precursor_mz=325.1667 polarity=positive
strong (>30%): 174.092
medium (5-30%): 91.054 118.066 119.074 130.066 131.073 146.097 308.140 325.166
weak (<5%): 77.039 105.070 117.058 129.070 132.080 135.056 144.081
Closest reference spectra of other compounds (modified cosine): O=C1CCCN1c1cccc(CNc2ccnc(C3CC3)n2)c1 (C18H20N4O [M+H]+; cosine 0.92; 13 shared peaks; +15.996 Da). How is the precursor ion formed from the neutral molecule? [M+H]+. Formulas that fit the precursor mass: C15H29FO2S2 (+0.4 ppm), C18H20N4O2 (+2.5 ppm), C14H25FO7 (+3.1 ppm), C17H25ClN2O2 (-3.2 ppm), C14H28O6S (-3.8 ppm); 34 CHNOPSFCl formulas within 10 ppm. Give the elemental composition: C18H20N4O2. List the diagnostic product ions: 91.054 = benzyl/tropylium. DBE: 11. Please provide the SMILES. O=C(NCc1cccc(N2CCCC2=O)c1)c1cc(C2CC2)[nH]n1. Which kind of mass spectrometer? Bruker timsTOF Pro 2. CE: 20/40/60 eV combined. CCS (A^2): 178.7.
